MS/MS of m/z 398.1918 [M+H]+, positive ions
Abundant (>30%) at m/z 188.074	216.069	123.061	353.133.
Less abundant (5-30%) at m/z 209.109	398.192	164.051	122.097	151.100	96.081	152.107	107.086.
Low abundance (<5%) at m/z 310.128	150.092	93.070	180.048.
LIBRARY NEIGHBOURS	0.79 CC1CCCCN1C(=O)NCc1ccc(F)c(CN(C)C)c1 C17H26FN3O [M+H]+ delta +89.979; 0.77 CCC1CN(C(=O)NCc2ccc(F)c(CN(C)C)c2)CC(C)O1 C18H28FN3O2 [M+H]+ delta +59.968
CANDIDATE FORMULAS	C17H33FNO4PS (-1.7 ppm), C18H33ClFNO3S (-2.1 ppm), C13H27F4N3O6 (+2.3 ppm), C19H28FN3O3S (+2.5 ppm), C12H29ClN9O2P (-6.3 ppm); 81 CHNOPSFCl formulas within 10 ppm
FORMULA	C19H28FN3O3S
NEUTRAL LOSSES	C2H7N (dimethylamine or ethylamine) to 353.133
SMILES	CN(C)Cc1cc(CNC(=O)N2CCCC3(CCS(=O)(=O)C3)C2)ccc1F
INSTRUMENT	Bruker timsTOF Pro 2
COLLISION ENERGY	40 eV
CCS	184.0
